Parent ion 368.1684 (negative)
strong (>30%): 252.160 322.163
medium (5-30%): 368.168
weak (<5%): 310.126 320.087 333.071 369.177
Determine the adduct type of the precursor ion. [M+HCOO]-. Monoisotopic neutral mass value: 323.1708. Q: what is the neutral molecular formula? C15H24F3NO3. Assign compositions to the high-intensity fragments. 322.163 C15H23F3NO3-, 252.160 C14H22NO3-. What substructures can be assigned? amide; alcohol; trifluoromethyl. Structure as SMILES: C1CCC(O)C(CC(=O)N2CCCC(O)(C(F)(F)F)CC2)C1. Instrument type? Bruker timsTOF Pro 2. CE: 20 eV. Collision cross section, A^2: 186.9.
